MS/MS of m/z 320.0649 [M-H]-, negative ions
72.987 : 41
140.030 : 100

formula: C13H15N5OS2
groups: urea; thiazole
smiles: O=C(Nc1nnc(C2CC2)s1)NC(c1nccs1)C1CC1
instrument: Bruker timsTOF Pro 2
collision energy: 40 eV
ccs: 182.1
